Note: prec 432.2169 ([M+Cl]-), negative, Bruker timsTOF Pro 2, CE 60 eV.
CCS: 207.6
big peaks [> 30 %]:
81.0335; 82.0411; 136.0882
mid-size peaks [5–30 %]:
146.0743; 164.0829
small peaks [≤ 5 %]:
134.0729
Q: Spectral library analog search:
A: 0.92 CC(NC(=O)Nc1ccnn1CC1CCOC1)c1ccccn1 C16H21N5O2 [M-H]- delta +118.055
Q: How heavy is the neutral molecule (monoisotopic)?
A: 397.2478
Q: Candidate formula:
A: C22H31N5O2
Q: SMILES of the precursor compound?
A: CC(C)(CNC(=O)Nc1ccnn1CC1CCOC1)N1CCc2ccccc2C1
